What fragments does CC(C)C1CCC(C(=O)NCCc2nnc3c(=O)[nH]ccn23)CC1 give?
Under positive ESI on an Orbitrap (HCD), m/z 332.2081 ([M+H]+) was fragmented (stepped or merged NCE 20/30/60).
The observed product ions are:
strong (>30%): 163.062 180.088
medium (5-30%): 69.070 82.040 111.043 151.062 332.208
weak (<5%): 55.054 57.070 83.085 110.035 125.132
